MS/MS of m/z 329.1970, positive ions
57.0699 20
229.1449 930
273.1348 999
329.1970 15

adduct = [M+H]+
formula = C18H24N4O2
precursor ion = C18H25N4O2+
fragments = 273.1348 C14H17N4O2+; 229.1449 C13H17N4+
smiles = CC(C)(C)OC(=O)N1CCN(c2cc(-c3ccccc3)[nH]n2)CC1
instrument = Orbitrap ID-X
collision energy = 15% (normalized)
